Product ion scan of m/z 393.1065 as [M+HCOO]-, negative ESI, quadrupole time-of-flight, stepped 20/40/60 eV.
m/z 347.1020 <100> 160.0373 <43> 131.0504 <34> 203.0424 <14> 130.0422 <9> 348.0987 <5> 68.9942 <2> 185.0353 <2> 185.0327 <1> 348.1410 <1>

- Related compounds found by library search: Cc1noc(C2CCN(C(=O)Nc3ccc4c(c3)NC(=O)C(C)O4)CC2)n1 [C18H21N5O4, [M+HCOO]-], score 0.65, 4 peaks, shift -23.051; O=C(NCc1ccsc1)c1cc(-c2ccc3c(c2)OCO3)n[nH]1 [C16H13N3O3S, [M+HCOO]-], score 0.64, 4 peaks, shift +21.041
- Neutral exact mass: 348.1086
- Candidate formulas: C18H15F3N2O2 (-0.8 ppm), C16H20N4OS2 (+1.3 ppm), C10H18Cl2N10 (-2.9 ppm), C11H20F3N2O5P (+6.0 ppm), C16H14F6N2 (+6.3 ppm); 94 CHNOPSFCl formulas within 10 ppm
- Which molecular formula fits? C18H15F3N2O2
- Major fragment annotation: 347.1020 C18H14F3N2O2-, 160.0373 C7H5F3N-, 131.0504 C9H7O-, 130.0422 C9H6O-
- How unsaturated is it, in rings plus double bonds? 11
- What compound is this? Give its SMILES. Cc1nc(C(F)(F)F)ccc1C(=O)NCCc1cc2ccccc2o1
